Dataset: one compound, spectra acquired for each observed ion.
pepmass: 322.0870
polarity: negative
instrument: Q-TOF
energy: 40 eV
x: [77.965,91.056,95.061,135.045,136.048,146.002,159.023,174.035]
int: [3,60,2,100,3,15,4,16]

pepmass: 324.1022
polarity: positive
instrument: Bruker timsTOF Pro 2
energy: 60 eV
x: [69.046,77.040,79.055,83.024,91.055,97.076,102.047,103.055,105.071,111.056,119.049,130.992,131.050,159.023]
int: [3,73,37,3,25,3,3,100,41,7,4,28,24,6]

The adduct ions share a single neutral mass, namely 323.0943 from 322.0870 as [M-H]-, 323.0949 from 324.1022 as [M+H]+.
Formula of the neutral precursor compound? C14H17N3O4S
Interpreted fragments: from the [M+H]+ precursor, 130.992 C3H3N2O2S+, 105.071 C8H9+, 103.055 C8H7+, 79.055 C6H7+, 77.040 C6H5+
Structure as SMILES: N(CCc1ccc(C(=O)O)cc1)S(=O)(=O)c1ccnn1CC
